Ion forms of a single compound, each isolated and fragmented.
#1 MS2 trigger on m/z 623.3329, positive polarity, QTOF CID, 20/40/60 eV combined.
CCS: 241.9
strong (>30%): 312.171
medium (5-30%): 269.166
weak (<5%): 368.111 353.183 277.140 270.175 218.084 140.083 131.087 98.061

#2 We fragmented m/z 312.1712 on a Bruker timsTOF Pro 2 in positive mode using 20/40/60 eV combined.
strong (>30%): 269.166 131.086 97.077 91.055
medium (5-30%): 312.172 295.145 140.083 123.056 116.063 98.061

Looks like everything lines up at 311.1628 from 623.3329 as [2M+H]+, 311.1639 from 312.1712 as [M+H]+ neutral.
formula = C18H21N3O2
fragments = from the [2M+H]+ precursor, 312.171 C18H22N3O2+, 269.166 C17H21N2O+
smiles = Cn1cc(NC(=O)CC2CCCc3ccccc32)cc1C(N)=O
